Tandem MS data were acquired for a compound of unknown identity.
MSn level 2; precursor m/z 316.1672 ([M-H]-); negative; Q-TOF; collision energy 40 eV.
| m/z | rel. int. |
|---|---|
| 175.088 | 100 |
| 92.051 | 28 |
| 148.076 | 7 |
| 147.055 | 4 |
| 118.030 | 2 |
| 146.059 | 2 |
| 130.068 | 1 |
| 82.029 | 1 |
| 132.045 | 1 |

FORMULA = C17H23N3O3
GROUPS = amide; alcohol; tertiary amine; benzene ring; piperidine
SMILES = O=C(CN1CCCC(O)C1)Nc1cccc(C(=O)NC2CC2)c1
NAME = N-cyclopropyl-3-[2-(3-hydroxypiperidin-1-yl)acetamido]benzamide
